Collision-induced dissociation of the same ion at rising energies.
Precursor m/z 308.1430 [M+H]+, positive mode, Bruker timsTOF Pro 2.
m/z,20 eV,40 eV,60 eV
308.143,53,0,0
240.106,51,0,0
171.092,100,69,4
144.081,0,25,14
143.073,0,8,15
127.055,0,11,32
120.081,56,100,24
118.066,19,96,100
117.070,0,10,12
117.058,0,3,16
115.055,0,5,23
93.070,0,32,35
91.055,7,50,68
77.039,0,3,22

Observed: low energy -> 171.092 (C11H11N2+) base peak; high energy -> 118.066 (C8H8N+) base peak.
1. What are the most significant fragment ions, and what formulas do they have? 240.106 C12H18NO2S+, 171.092 C11H11N2+, 120.081 C8H10N+, 118.066 C8H8N+, 117.058 C8H7N+, 93.070 C7H9+, 91.055 C7H7+, 77.039 C6H5+
2. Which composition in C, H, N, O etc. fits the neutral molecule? C15H21N3O2S
3. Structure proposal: CCCCS(=O)(=O)NCc1ccccc1Cn1cccn1
